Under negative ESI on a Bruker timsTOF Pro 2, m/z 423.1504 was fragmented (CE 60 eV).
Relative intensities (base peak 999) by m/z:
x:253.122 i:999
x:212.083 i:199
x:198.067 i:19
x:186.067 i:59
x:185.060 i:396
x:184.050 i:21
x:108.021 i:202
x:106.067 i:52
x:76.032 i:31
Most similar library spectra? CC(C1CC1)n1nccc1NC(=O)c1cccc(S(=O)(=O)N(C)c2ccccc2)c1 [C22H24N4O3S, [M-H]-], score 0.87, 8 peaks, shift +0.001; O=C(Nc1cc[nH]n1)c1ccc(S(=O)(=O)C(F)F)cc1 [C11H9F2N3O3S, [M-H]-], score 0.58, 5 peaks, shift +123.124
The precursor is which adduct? [M-H]-
Formula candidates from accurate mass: C17H28O12 (-0.9 ppm), C22H24N4O3S (+1.8 ppm), C27H21FN2O2 (-2.4 ppm); 190 CHNOPSFCl formulas within 10 ppm
Write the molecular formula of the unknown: C22H24N4O3S
Identify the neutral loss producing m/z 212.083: C10H13NO2S
What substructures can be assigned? amide; aniline nitrogen; sulfonamide; benzene ring; pyrazole
What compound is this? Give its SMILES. CN(c1ccccc1)S(=O)(=O)c1cccc(C(=O)Nc2ccnn2C2CCCC2)c1
